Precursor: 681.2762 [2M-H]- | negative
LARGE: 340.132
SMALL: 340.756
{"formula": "C15H23N3O4S", "instrument": "Bruker timsTOF Pro 2", "collision_energy": "20 eV"}
